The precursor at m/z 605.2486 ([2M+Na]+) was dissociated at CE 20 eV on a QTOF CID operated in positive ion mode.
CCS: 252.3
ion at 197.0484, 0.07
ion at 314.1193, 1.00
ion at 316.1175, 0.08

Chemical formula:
C16H21NO2S
Detected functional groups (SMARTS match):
amide, benzene ring
In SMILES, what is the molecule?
O=C(CS(=O)CC=Cc1ccccc1)NC1CCCC1
